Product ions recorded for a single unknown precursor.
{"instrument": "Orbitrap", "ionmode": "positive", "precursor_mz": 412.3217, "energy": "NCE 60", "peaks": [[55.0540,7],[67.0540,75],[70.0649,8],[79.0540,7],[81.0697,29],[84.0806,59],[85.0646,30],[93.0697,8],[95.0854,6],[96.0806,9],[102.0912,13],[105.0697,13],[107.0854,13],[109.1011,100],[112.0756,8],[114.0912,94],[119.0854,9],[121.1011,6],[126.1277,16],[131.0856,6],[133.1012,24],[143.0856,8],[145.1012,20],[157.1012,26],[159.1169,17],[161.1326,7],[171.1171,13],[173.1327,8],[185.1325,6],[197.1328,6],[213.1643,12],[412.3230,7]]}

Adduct [M+H]+ -> M = 412.3217 - 1.0073 = 411.3144 Da
5 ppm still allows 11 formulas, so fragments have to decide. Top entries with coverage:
C20H41N7S 0.0 ppm, 67%
C24H42FNO3 -1.1 ppm, 82%
C18H43FN5O2P +1.4 ppm, 39%
C27H41NO2 +1.7 ppm, 100%
C22H42ClN5 +3.8 ppm, 60%
The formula C27H41NO2 best accounts for the observed fragments, at +1.7 ppm and RDBE 8.
Fragment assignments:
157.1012 C12H13+, loss of C15H29NO2
145.1012 C11H13+, loss of C16H29NO2
133.1012 C10H13+, loss of C17H29NO2
114.0912 C6H12NO+, loss of C21H30O
109.1011 C8H13+, loss of C19H29NO2
85.0646 C5H9O+, loss of C22H33NO
84.0806 C5H10N+, loss of C22H32O2; tetrahydropyridinium (piperidine type)
81.0697 C6H9+, loss of C21H33NO2
67.0540 C5H7+, loss of C22H35NO2
These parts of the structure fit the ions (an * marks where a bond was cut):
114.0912 *OC1CC(C)CNC1*
The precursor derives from Cyclopamine (C27H41NO2), SMILES CC1=C2CC3C(CC=C4CC(O)CCC43C)C2CCC12OC1CC(C)CNC1C2C.
